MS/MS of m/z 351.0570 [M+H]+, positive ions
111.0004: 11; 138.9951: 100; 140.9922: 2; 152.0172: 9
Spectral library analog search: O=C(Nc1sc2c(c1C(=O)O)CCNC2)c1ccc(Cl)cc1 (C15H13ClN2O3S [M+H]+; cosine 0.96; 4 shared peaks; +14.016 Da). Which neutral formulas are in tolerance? C16H13Cl2FN4 (-1.2 ppm), C16H15ClN2O3S (+1.5 ppm), C19H11ClF4 (+3.4 ppm); 136 CHNOPSFCl formulas within 10 ppm. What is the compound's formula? C16H15ClN2O3S. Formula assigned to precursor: C16H16ClN2O3S+. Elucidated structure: CN1CCc2c(sc(NC(=O)c3ccc(Cl)cc3)c2C(=O)O)C1. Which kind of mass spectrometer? Bruker timsTOF Pro 2. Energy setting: 40 eV. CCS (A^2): 185.7.
